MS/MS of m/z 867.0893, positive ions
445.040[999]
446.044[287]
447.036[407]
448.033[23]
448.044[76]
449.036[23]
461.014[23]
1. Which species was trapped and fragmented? [2M+Na]+
2. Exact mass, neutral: 422.0503
3. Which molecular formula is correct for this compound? C19H16ClFN2O4S
4. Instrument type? Bruker timsTOF Pro 2
5. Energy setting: 20 eV
6. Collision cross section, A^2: 261.6
